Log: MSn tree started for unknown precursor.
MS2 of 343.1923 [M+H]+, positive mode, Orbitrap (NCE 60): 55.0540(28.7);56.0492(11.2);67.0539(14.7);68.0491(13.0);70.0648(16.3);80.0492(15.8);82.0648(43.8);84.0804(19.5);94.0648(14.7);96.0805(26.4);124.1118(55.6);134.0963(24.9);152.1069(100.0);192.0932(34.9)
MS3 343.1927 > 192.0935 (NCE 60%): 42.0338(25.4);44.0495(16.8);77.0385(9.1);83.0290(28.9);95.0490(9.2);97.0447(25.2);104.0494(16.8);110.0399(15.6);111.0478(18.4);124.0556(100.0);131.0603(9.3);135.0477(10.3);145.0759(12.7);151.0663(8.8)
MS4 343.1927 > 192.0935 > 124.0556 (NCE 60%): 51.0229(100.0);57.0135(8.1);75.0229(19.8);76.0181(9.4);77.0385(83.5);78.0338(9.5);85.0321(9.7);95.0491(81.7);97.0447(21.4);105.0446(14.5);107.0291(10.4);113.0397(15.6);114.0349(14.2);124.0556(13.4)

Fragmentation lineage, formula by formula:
C19H24FN4O+ -(C9H13NO)-> C10H11FN3+
FORMULA	C19H23FN4O
SMILES	Cc1cc(NC(=O)C2CCN(C3CC3)CC2)n(-c2ccccc2F)n1
